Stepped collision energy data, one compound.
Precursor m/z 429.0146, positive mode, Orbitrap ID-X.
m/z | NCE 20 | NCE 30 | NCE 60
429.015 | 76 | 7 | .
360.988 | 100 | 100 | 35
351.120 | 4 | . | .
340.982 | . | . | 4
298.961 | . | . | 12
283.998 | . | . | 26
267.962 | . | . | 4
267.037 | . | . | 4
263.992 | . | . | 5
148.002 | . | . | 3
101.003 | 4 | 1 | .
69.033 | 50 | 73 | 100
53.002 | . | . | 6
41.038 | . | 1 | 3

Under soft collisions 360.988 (C13H9Cl2F2N4S+) leads; under hard collisions 69.033 (C4H5O+) leads.
1. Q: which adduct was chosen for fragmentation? [M+H]+
2. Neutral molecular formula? C17H12Cl2F2N4OS
3. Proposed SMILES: O=C(Nc1ncc(-c2cc(C(F)F)nn2-c2c(Cl)cccc2Cl)s1)C1CC1
4. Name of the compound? BMS-3
